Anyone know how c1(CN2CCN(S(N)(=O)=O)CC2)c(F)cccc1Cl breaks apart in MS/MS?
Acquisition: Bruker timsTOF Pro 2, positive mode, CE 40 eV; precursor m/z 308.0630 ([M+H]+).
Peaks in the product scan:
+++ >30%: m/z 143.0063
++ 5-30%: m/z 85.0763, 229.0906
+ <5%: m/z 186.0484
